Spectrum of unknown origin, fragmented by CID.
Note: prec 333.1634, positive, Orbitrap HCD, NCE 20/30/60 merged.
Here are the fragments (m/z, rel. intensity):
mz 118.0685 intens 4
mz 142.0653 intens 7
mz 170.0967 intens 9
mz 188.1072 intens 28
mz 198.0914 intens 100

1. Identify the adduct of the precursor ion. [M+H]+
2. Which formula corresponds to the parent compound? C18H24N2O2S
3. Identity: EiM08-40300
4. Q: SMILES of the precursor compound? CSCCC(CO)NC(=O)c1ccc2[nH]c3c(c2c1)CCCC3
